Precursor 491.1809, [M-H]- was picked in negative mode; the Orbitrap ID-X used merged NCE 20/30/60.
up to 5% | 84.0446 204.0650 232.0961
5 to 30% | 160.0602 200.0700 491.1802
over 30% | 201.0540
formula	C27H28N2O7
smiles	O=C(O)CCCNC(=O)C(Cc1ccccc1)NC(=O)COc1ccc2c3c(c(=O)oc2c1)CCC3
